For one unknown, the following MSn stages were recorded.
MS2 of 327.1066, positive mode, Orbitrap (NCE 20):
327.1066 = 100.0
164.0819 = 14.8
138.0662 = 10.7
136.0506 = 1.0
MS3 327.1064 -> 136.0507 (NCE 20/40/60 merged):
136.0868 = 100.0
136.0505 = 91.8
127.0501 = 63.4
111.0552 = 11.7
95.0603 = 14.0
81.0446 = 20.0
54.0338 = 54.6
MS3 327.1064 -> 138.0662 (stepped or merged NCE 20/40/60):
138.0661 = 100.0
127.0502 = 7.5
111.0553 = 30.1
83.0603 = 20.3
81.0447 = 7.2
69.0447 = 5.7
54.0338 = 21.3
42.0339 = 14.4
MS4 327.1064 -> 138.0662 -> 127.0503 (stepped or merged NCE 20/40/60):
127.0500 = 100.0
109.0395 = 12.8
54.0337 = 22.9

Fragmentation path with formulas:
C14H14F3N4O2+ -(C8H8F3NO)-> C6H6N3O+
C14H14F3N4O2+ -(C8H6F3NO)-> C6H8N3O+
- Which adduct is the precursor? [M+H]+
- Proposed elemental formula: C14H13F3N4O2
- SMILES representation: Cn1ccnc(N2CC(Oc3ccnc(C(F)(F)F)c3)C2)c1=O
